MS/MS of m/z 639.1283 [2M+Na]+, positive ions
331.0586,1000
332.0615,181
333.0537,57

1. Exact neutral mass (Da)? 308.0694
2. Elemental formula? C13H15F3O3S
3. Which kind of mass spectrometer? Bruker timsTOF Pro 2
4. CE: stepped 20/40/60 eV
5. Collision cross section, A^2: 241.6
